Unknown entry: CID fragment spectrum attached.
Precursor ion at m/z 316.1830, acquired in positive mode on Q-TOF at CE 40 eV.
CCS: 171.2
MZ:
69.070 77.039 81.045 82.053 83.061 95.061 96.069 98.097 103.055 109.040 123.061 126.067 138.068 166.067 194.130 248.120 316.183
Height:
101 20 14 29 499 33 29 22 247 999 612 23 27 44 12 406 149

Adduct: [M+H]+
Formula: C18H22FN3O
Smiles: Cn1nccc1C(=O)N(CCc1cccc(F)c1)C1CCCC1
